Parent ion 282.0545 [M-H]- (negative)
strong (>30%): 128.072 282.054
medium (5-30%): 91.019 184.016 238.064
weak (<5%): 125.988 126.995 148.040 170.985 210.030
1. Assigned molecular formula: C13H14ClNO4
2. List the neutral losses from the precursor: CO2 (carbon dioxide) to 238.064
3. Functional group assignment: carboxylic acid; amide; phenol; benzene ring; aryl chloride
4. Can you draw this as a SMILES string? C1(N(C)C(=O)c2ccc(O)c(Cl)c2)CC(C(=O)O)C1
5. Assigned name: (1s,3s)-3-(N-methyl-3-chloro-4-hydroxybenzamido)cyclobutane-1-carboxylic acid
6. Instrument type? Bruker timsTOF Pro 2
7. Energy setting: 20/40/60 eV combined
8. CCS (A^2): 166.2
